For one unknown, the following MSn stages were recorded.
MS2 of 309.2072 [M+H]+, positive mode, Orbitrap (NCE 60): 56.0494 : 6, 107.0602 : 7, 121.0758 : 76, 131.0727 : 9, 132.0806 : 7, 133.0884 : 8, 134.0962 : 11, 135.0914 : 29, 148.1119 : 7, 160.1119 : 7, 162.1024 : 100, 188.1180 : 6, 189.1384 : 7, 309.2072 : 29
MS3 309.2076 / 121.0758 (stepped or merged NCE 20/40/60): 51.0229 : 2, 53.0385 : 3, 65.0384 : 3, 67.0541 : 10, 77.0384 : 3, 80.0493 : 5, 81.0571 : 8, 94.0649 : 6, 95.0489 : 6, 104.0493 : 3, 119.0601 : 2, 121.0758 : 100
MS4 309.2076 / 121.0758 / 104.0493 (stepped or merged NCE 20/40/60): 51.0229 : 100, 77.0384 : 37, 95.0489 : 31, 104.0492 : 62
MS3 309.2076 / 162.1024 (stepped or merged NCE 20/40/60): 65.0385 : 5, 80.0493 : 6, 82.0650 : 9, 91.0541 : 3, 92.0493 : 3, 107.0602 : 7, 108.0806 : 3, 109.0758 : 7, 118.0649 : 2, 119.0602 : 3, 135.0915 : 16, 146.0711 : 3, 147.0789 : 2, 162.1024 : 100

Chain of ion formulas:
C19H25N4+, minus C12H16N2 gives C7H9N2+, minus H3N gives C7H6N+
C19H25N4+, minus C10H13N gives C9H12N3+
{"formula": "C19H24N4", "smiles": "Cc1cccc(N2CCN(c3ncnc4c3CCC4)CC2)c1C"}
